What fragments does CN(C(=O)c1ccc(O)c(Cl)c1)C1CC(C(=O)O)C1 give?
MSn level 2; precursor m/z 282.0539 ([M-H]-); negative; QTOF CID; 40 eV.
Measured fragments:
mz,intensity,formula
128.072,100,C6H10NO2-
91.019,14,C6H3O-
184.017,9,C8H7ClNO2-
126.995,8,C6H4ClO-
125.988,7,C6H3ClO-
148.040,5,C8H6NO2-
210.030,4,
181.006,2,C9H6ClO2-
Collision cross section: 166.2
